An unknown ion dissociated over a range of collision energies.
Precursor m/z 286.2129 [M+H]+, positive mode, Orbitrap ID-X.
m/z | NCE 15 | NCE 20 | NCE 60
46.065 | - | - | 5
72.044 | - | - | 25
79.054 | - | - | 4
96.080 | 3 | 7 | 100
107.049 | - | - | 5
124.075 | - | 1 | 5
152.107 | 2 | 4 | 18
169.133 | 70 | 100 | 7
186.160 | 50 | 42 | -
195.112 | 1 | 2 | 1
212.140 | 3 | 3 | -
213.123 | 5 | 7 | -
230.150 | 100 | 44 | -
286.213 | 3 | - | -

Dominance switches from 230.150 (C10H20N3O3+) to 96.080 (C6H10N+) across the collision energy range.
Anyone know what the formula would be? C14H27N3O3. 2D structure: CN(C)C(=O)C1CCC(N)C(NC(=O)OC(C)(C)C)C1.
